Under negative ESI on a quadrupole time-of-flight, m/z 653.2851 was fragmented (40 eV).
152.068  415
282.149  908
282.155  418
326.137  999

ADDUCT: [2M-H]-
NEUTRAL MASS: 327.1471
FORMULA: C19H21NO4
SMILES: CCCN(C(=O)c1cc(C(=O)O)co1)C1CCc2ccccc2C1
